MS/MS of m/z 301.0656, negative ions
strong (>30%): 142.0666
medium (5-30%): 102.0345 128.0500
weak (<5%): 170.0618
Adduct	[M-H]-
Formula	C15H14N2O3S
Fragments	128.0500 C9H6N-
Smiles	O=C(NC1(C(=O)O)CCSC1)c1nccc2ccccc12
Instrument	Bruker timsTOF Pro 2
Collision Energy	60 eV
Ccs	175.2
